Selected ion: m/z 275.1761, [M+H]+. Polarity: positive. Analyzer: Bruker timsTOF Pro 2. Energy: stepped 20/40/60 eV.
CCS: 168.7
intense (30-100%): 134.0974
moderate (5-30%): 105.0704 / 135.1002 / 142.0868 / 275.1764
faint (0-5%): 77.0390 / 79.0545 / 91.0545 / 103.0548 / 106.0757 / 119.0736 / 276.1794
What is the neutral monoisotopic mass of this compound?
274.1681
Elemental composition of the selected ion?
C16H23N2O2+
Major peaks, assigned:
142.0868 C7H12NO2+, 134.0974 C9H12N+, 105.0704 C8H9+
Can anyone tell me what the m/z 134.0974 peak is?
C9H12N+
Loss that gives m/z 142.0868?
C9H11N
Is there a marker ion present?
77.0390 = phenyl
Which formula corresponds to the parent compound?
C16H22N2O2
In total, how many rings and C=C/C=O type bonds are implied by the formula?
7
Contained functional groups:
amide; lactam; benzene ring
Q: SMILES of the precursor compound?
c1(C)cccc(N2CC(C(=O)NC(C)C)CC2=O)c1C
Structure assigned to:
1-(2,3-dimethylphenyl)-5-oxo-N-(propan-2-yl)pyrrolidine-3-carboxamide
